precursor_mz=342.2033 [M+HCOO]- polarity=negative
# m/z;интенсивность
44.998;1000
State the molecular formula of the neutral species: C15H27N3O3
Please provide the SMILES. C1CN(C)C(=O)CC1C(=O)NCCN1CCOCC1(C)C
Instrument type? Orbitrap ID-X
CE: NCE 60%
